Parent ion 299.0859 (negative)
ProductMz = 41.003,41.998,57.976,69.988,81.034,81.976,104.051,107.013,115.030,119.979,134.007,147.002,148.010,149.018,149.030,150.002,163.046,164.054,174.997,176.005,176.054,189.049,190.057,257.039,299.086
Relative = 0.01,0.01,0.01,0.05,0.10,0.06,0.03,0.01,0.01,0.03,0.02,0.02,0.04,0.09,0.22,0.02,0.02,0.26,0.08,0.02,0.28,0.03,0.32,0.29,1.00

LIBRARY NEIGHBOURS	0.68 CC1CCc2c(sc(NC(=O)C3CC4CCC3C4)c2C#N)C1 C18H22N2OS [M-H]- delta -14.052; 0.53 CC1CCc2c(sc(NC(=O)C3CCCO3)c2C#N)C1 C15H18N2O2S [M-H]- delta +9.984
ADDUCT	[M-H]-
CANDIDATE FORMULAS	C16H16N2O2S (-0.2 ppm), C10H15F3N2O5 (-0.4 ppm), C8H18ClFN6OS (-1.2 ppm), C11H17ClN6S (+2.6 ppm), C13H14F2N2O4 (+3.4 ppm); 25 CHNOPSFCl formulas within 5 ppm
FORMULA	C16H16N2O2S
FRAGMENTS	257.039 C13H9N2O2S-, 190.057 C10H10N2S-, 176.054 C10H10NS-, 164.054 C9H10NS-, 149.030 C8H7NS-
SMILES	Cc1ccc(C(=O)Nc2sc3c(c2C#N)CCC(C)C3)o1
INSTRUMENT	Orbitrap ID-X, MSn scans merged into one pseudo-MS2
COLLISION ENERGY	NCE 20/40/60 merged
